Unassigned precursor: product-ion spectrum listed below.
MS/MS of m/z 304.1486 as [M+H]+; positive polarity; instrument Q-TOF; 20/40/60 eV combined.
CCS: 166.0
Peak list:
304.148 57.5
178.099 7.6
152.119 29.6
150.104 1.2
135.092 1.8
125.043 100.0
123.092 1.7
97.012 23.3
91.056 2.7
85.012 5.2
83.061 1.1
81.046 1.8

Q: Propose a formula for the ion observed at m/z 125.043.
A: C7H9S+
Q: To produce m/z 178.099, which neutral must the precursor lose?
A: C7H10S
Q: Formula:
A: C16H21N3OS
Q: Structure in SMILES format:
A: CC(C)(C(=O)N1CCCC(c2ccn[nH]2)C1)c1cccs1
